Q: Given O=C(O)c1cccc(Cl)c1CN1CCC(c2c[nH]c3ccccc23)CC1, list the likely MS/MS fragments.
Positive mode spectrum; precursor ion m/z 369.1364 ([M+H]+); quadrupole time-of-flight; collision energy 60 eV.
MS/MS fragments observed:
strong (>30%): 169.0058 [C8H6ClO2+]
medium (5-30%): 77.0398 [C6H5+] 82.0660 [C5H8N+] 89.0396 [C7H5+] 113.0162 [C6H6Cl+] 125.0159 [C7H6Cl+] 129.0706 [C10H9+] 130.0663 [C9H8N+] 144.0816 [C10H10N+] 156.0815 [C11H10N+] 166.9906 [C8H4ClO2+] 180.0218 [C9H7ClNO+]
weak (<5%): 105.0343 [C7H5O+] 118.0654 [C8H8N+] 134.0365 143.0737 [C10H9N+]
